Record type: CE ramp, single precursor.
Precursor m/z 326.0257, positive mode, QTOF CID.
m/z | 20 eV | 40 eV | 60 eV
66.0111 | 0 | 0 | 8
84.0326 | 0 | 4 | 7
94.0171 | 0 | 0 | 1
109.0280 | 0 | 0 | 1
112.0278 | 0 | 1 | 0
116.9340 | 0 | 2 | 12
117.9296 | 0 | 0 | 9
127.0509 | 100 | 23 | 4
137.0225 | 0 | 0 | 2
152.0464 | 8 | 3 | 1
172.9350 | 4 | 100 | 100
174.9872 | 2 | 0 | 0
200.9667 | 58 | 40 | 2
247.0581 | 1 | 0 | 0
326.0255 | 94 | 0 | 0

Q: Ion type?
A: [M+H]+
Q: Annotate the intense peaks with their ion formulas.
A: 200.9667 C6H6BrN2O+, 172.9350 C4H2BrN2O+
Q: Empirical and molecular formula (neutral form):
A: C11H12BrN5O2
Q: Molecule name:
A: 4-bromo-1-ethyl-N-(5-methoxypyrimidin-4-yl)-1H-pyrazole-5-carboxamide
Q: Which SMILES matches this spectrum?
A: C(C)n1ncc(Br)c1C(=O)Nc1ncncc1OC
